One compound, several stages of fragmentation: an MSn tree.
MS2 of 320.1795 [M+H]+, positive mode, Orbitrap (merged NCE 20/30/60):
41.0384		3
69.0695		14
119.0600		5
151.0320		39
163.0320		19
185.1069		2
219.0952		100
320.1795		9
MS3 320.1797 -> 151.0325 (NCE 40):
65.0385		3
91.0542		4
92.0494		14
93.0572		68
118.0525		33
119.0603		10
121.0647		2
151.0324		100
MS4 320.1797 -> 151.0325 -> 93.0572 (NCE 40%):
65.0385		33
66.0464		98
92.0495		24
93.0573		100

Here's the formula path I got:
C17H26N3OS+ -(C10H19NO)-> C7H7N2S+ -(CNS)-> C6H7N+
Question: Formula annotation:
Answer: C17H25N3OS
Question: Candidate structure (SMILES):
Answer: CCCCC(=O)NC(=S)Nc1ccccc1N1CCCCC1
